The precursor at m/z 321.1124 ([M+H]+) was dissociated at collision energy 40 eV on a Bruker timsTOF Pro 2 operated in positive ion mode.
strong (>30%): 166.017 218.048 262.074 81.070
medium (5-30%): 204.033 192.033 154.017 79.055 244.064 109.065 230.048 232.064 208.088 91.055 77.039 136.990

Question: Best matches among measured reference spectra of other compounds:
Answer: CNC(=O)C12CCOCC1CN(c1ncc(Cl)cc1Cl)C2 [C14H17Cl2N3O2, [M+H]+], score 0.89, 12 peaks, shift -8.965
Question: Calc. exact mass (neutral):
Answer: 320.1040
Question: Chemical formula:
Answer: C15H17ClN4O2
Question: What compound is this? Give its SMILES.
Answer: CNC(=O)C12CCOCC1CN(c1nccc(C#N)c1Cl)C2
